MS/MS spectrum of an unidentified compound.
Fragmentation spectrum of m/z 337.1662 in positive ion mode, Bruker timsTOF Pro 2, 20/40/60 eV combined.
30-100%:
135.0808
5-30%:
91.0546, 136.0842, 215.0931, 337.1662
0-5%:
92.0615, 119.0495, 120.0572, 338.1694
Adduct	[M+H]+
Formula	C19H20N4O2
Smiles	COc1ccc(CNc2ccc(-c3nc(C)cc(=O)[nH]3)cn2)cc1C
